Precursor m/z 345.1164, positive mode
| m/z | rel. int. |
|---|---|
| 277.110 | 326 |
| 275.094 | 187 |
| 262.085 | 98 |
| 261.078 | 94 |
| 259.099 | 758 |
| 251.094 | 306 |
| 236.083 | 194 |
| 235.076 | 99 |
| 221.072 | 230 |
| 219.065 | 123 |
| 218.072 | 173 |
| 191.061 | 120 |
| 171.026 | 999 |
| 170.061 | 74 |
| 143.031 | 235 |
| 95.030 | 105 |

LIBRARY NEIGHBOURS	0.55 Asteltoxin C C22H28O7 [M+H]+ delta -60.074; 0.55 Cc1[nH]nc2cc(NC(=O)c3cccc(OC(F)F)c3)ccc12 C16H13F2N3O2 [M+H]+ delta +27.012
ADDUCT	[M+H]+
NEUTRAL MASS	344.1085
FORMULA	C17H14F2N4O2
GROUPS	amide, benzene ring
SMILES	C(F)(F)Oc1cccc(C(=O)Nc2cccc(-c3ncn(C)n3)c2)c1
INSTRUMENT	Bruker timsTOF Pro 2
COLLISION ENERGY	40 eV
CCS	189.7
